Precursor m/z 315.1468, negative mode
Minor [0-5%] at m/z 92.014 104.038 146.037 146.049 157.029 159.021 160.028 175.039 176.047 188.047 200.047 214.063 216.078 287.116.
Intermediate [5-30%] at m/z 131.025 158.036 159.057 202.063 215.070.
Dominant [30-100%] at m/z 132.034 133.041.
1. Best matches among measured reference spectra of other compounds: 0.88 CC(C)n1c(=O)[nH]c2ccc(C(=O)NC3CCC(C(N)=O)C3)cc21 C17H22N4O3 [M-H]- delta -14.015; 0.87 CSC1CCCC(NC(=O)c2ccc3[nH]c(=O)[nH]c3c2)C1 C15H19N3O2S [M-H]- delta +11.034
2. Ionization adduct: [M-H]-
3. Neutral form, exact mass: 316.1535
4. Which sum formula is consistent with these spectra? C16H20N4O3
5. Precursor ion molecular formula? C16H19N4O3-
6. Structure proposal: CCOc1nc2cc(C(=O)NC3CCC(=O)NC3C)ccc2[nH]1
7. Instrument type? Bruker timsTOF Pro 2
8. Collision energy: 60 eV
9. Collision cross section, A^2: 185.3
